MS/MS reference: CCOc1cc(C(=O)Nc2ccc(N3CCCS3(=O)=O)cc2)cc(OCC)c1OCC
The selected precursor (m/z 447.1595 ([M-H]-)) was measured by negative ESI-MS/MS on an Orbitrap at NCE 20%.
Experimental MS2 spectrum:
{"x": [63.9619, 381.1801, 383.1975], "abundance": [100, 6, 8], "ann": ["O2S-", "", "C22H27N2O4-"]}
